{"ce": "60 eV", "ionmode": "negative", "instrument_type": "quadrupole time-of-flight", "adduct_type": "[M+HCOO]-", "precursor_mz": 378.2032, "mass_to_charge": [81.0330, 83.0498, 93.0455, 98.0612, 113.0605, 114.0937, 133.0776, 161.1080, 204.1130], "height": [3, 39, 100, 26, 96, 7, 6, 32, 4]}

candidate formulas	C18H27N3O3 (-0.7 ppm), C18H30ClF2N (+4.5 ppm), C14H23N9O (+7.3 ppm), C16H24FN7 (-8.2 ppm); 16 CHNOPSFCl formulas within 10 ppm
formula	C18H27N3O3
fragments	204.1130 C11H14N3O-, 161.1080 C10H13N2-, 133.0776 C8H9N2-, 114.0937 C6H12NO-, 113.0605 C6H9O2-, 98.0612 C5H8NO-, 93.0455 C5H5N2-, 83.0498 C5H7O-
smiles	CC1CN(c2ccccn2)CC1C(=O)NCC1(CO)CCOCC1
